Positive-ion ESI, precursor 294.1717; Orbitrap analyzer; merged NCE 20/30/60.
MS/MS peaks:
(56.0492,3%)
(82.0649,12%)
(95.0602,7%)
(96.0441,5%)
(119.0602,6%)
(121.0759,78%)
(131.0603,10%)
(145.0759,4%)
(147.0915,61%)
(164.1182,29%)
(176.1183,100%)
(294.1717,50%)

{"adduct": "[M+H]+", "fragments": "176.1183 C10H14N3+, 147.0915 C9H11N2+, 121.0759 C7H9N2+", "formula": "C17H19N5", "rdbe": "11", "class": "Piperazines", "smiles": "c1ccc(N2CCN(Cc3nc4ccccc4[nH]3)CC2)nc1"}
